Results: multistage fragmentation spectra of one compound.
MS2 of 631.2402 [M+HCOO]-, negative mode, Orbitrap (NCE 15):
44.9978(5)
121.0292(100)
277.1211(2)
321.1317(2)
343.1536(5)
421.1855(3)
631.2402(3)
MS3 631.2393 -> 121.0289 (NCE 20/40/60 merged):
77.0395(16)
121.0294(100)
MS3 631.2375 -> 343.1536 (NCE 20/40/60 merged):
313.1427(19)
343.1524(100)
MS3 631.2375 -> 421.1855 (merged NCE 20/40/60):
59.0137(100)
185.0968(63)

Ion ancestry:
C32H39O13- -(C25H34O11)-> C7H5O2-
C32H39O13- -(C12H16O8)-> C20H23O5-
C32H39O13- -(C10H10O5)-> C22H29O8-
Formula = C31H38O11
Smiles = CC(=O)OC1C(=O)C2(C)C(O)CC3OCC3(OC(C)=O)C2C(OC(=O)c2ccccc2)C2(O)CC(O)C(C)=C1C2(C)C
Name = Baccatin III
